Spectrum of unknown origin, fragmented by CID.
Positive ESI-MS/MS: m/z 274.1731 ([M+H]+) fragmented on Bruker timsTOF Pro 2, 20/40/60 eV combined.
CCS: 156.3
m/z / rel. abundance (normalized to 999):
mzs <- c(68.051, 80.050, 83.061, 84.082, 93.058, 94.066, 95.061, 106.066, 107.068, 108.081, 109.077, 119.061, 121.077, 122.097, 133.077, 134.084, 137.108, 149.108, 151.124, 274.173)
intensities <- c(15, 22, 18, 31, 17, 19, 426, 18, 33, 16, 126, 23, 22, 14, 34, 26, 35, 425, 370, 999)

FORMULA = C13H21F2N3O
SMILES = N1(CCOCC(F)F)Cc2cn[nH]c2CC(C)(C)C1
